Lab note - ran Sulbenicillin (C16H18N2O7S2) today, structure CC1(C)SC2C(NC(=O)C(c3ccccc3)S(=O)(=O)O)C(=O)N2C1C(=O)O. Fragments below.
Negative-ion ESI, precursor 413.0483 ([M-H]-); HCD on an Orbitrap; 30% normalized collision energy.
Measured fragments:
79.9569	123
80.9646	999
116.0501	34
146.0604	154
171.0114	21
196.9905	54
210.0222	109
254.0119	89
255.1129	22
287.9997	20
291.0801	21
309.0906	28
335.0700	36
413.0477	39
